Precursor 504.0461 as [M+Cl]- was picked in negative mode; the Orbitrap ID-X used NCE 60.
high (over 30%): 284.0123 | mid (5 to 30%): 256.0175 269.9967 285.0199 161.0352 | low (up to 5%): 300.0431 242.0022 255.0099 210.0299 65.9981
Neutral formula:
C22H19N3O5S2
Formula, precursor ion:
C22H19ClN3O5S2-
State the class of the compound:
Benzimidazoles
Which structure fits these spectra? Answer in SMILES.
COc1cc2ncn(-c3cc(OCc4ccccc4S(C)(=O)=O)c(C#N)s3)c2cc1OC
